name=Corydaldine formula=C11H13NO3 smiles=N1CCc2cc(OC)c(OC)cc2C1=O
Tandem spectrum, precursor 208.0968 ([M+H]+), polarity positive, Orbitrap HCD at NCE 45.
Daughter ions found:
79.0539:14 91.0538:4 103.0538:12 105.0695:33 107.0488:4 118.0410:7 119.0488:5 120.0566:6 121.0644:9 133.0644:22 134.0723:22 135.0437:14 135.0801:8 150.0672:92 163.0752:10 165.0907:100 179.0701:4 190.0858:8 192.0651:3 208.0967:9
